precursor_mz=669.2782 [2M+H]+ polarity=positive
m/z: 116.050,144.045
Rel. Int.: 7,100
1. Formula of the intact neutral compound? C17H22N2O3S
2. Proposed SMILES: CS(=O)(=O)C1CCCCC1N(C)C(=O)c1cccc2cc[nH]c12
3. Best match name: N-(2-methanesulfonylcyclohexyl)-N-methyl-1H-indole-7-carboxamide
4. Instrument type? Bruker timsTOF Pro 2
5. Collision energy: 60 eV
6. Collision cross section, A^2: 236.9
